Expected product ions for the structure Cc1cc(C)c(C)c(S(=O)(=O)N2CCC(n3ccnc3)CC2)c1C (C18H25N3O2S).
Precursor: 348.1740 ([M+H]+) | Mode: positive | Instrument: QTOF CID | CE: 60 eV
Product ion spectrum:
above 30% of base peak at m/z 133.102 [C10H13+],105.070.
5-30% at m/z 91.054,117.070 [C9H9+],118.078 [C9H10+],115.055 [C9H7+],131.086 [C10H11+],77.039 [C6H5+],79.054,93.070,103.055.
below 5% at m/z 69.045 [C3H5N2+].
Ion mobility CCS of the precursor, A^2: 187.4
